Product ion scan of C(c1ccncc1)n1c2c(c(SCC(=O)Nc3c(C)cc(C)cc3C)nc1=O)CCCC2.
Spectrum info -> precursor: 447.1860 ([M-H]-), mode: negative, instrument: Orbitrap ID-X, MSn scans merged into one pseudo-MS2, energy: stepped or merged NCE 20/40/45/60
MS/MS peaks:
strong (>30%): 213.103 229.080 272.086
medium (5-30%): 41.998 46.996 57.975 72.975 78.035 106.066 134.098 179.028 195.092 208.080 211.087 228.073 238.098 286.101 447.186
weak (<5%): 312.081 373.203
